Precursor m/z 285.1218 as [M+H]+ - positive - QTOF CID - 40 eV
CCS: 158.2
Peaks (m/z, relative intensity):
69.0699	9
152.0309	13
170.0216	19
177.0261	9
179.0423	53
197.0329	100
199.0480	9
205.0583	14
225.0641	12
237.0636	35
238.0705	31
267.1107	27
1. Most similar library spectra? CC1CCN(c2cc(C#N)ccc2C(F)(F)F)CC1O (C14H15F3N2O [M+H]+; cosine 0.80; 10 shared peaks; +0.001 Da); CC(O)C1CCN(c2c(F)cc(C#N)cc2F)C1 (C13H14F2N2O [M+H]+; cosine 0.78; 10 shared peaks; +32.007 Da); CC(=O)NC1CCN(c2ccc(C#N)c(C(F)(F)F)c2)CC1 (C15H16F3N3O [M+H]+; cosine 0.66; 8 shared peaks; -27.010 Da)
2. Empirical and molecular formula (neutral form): C14H15F3N2O
3. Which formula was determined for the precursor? C14H16F3N2O+
4. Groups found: alcohol, aniline nitrogen, nitrile, benzene ring, pyrrolidine, trifluoromethyl
5. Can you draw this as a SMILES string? CC(O)C1CCN(c2cc(C#N)ccc2C(F)(F)F)C1
